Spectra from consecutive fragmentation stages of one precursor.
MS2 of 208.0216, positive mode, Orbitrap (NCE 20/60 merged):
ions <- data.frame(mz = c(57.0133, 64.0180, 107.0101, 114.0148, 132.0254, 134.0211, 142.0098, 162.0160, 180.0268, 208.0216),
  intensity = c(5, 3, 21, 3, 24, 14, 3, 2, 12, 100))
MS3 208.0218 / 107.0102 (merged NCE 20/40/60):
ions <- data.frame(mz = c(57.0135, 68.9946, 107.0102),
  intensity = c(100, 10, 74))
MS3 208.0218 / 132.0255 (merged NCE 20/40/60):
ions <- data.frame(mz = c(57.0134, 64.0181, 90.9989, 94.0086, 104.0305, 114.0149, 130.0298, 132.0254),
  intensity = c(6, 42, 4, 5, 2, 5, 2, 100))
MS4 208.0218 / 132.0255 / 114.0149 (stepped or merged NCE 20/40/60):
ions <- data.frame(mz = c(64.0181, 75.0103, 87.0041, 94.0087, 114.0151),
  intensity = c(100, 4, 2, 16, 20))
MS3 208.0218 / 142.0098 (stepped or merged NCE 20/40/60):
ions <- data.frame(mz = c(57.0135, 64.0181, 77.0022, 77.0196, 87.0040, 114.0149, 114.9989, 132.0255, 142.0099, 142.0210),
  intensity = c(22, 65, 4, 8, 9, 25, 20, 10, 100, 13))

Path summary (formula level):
C7H5F3NO3+, minus CH3FO2 gives C6H2F2NO+
adduct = [M+H]+
formula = C7H4F3NO3
smiles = O=C(O)c1cc(C(F)(F)F)c[nH]c1=O
